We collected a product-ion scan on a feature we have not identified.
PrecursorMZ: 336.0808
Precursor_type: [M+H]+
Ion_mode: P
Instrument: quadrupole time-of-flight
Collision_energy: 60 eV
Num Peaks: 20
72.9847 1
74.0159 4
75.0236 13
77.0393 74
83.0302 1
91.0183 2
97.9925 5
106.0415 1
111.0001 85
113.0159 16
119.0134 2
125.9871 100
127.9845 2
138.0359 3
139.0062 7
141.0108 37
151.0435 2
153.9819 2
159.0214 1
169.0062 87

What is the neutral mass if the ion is [M+H]+? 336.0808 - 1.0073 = 335.0735 Da.
Of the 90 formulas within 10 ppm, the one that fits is C17H15ClFNO3 (+3.2 ppm, RDBE 10).
Main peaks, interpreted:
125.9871 C6H3ClO+, loss of C11H13FNO2
111.0001 C6H4Cl+, loss of C11H12FNO3
These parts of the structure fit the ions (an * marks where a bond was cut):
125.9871 *Oc1ccc(*)cc1Cl
111.0001 *c1ccc(*)c(Cl)c1
Compound: 4-(3-chloro-4-methoxybenzoyl)-7-fluoro-2-methyl-3,4-dihydro-2H-1,4-benzoxazine. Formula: C17H15ClFNO3. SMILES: COc1ccc(C(=O)N2CC(C)Oc3cc(F)ccc32)cc1Cl.
